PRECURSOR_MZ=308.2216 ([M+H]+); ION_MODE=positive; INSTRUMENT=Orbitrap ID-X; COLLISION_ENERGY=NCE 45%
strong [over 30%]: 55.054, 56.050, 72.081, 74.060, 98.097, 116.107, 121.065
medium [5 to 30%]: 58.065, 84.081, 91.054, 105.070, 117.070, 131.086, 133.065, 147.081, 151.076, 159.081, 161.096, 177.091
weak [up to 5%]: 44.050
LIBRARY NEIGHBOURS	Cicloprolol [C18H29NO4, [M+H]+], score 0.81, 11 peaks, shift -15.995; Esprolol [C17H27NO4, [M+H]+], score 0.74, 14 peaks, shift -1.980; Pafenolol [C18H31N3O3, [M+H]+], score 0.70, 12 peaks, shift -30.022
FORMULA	C18H29NO3
CLASS	Benzenoids > Phenols > Tyrosols and derivatives
SMILES	CC(C)NCC(O)COc1ccc(CCOCC2CC2)cc1
NAME	Levobetaxolol
